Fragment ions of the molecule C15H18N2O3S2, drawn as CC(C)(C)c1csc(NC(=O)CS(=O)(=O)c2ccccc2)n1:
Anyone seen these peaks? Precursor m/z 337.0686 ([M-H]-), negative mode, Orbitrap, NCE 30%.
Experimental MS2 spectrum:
**+++ (30-100%)** 155.016 [C7H7O2S-]
**++ (5-30%)** 63.962 [O2S-]; 180.996 [C8H5O3S-]
**+ (0-5%)** 155.064 [C7H11N2S-]; 337.068 [C15H17N2O3S2-]
